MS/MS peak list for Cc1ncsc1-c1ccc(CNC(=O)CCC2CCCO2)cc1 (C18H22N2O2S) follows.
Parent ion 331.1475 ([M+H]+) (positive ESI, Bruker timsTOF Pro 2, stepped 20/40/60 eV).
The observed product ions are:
Abundant (above 30% of base peak): 188.0539 [C11H10NS+], 331.1496 [C18H23N2O2S+]. Less abundant (5-30%): 161.0426, 189.0609 [C11H11NS+], 203.0647 [C11H11N2S+]. Low abundance (below 5%): 127.0760 [C7H11O2+], 128.0624, 174.0376 [C10H8NS+].
Collision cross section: 192.6
